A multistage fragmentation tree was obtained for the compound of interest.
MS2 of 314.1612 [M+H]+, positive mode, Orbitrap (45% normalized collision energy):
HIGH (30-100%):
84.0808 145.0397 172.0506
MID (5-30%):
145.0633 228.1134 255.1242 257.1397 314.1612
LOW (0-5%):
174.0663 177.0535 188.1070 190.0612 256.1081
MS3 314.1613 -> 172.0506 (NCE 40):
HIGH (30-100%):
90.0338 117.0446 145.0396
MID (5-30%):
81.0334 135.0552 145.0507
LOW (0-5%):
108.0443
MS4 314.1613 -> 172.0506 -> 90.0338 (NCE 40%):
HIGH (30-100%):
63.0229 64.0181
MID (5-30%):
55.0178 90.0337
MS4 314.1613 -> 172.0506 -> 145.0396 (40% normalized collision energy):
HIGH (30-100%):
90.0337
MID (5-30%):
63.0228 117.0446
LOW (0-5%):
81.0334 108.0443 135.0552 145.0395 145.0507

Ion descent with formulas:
C16H20N5O2+ -(C7H14N2O)-> C9H6N3O+ -(C3H2N2O)-> C6H4N+
C16H20N5O2+ -(C7H14N2O)-> C9H6N3O+ -(CHN)-> C8H5N2O+
{"formula": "C16H19N5O2", "smiles": "CNC(=O)C1CCCCN1C(=O)c1ccc(-n2cnnc2)cc1"}
